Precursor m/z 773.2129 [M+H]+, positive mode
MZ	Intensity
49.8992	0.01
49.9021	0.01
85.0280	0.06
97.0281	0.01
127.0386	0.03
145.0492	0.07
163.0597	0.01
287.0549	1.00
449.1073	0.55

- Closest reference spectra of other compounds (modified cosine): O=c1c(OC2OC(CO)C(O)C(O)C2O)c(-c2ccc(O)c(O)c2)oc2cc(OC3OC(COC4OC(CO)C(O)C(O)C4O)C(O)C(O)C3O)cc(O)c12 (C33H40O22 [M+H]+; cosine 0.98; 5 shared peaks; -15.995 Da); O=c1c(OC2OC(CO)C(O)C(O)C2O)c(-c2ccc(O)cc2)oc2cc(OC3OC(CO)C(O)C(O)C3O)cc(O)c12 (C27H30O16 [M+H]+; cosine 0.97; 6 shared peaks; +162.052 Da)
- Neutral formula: C33H40O21
- Fragmentation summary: 449.1073 C21H21O11+; 287.0549 C15H11O6+; 145.0492 C6H9O4+; 127.0386 C6H7O3+; 85.0280 C4H5O2+
- Name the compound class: Flavonoids
- Metabolite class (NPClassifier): Shikimates and Phenylpropanoids > Flavonoids
- Structure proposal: O=c1c(OC2OC(CO)C(O)C(O)C2OC2OC(CO)C(O)C(O)C2O)c(-c2ccc(O)cc2)oc2cc(OC3OC(CO)C(O)C(O)C3O)cc(O)c12
- Putative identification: Kaempferol 3-sophoroside-7-glucoside
- Reported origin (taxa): Equisetum ramosissimum, Crocus sativus, Brassica napus, among others
- MS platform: Orbitrap ID-X
- CE: 20% (normalized)
